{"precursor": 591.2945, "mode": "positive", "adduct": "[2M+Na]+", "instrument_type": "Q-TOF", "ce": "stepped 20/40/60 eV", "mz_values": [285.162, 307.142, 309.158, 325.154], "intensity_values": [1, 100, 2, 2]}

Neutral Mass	284.1525
Formula	C17H20N2O2
